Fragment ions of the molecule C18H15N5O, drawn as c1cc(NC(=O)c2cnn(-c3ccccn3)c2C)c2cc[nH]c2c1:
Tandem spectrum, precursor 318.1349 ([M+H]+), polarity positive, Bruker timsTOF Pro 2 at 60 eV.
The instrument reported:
+++ (> 30 %): [78.0340 [C5H4N+]]
++ (5–30 %): [186.0665 [C10H8N3O+] / 145.0401 / 131.0607 [C8H7N2+]]
+ (≤ 5 %): [117.0573 [C8H7N+] / 105.0449 / 104.0494]
CCS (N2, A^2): 178.3
